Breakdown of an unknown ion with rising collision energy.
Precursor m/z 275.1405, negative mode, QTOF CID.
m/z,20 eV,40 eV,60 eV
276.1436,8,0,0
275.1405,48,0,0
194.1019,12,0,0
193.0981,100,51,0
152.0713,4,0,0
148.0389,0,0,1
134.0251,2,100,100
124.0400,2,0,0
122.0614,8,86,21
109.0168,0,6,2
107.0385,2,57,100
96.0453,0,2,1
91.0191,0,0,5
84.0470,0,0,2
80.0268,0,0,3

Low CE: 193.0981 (C10H13N2O2-) most intense. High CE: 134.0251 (C7H4NO2-) most intense.
{"adduct": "[M-H]-", "fragments": "193.0981 C10H13N2O2-; 134.0251 C7H4NO2-; 122.0614 C7H8NO-; 107.0385 C6H5NO-", "formula": "C15H20N2O3", "smiles": "COc1cccc(NC(=O)CN(C)C(=O)C2CCC2)c1"}
